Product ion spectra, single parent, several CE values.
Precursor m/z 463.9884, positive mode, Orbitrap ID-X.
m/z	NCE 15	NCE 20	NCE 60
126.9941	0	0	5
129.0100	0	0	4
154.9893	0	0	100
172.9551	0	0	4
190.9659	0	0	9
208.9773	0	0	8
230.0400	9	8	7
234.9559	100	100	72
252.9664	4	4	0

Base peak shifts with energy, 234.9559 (C7H5ClO5P+) first, then 154.9893 (C6H4O3P+) at the top of the ramp.
Name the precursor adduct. [M+H]+
Interpreted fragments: 234.9559 C7H5ClO5P+; 154.9893 C6H4O3P+
What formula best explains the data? C15H9ClF6NO5P
Tentative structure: O=C(Nc1cc(C(F)(F)F)cc(C(F)(F)F)c1)c1cc(Cl)ccc1OP(=O)(O)O
